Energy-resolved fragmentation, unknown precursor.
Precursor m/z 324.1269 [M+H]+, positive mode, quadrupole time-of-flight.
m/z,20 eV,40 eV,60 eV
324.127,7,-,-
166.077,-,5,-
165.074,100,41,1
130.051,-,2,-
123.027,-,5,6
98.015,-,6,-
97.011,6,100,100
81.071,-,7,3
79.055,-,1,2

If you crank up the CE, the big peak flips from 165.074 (C10H13S+) to 97.011 (C5H5S+).
Formula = C16H21NO4S
Name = 4-[1-(thiophen-2-yl)cyclohexanecarbonyl]morpholine-2-carboxylic acid
Smiles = O=C(O)C1CN(C(=O)C2(c3cccs3)CCCCC2)CCO1
